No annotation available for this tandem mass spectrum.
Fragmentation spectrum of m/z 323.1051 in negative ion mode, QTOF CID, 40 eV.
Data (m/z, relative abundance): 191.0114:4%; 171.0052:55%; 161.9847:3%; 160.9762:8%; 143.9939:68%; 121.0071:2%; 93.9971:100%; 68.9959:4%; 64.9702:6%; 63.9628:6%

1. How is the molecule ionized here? [M-H]-
2. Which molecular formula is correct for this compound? C13H19F3N2O2S
3. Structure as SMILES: c1cc(CC(C)N(C)S(=O)(=O)NCC(F)(F)F)ccc1C
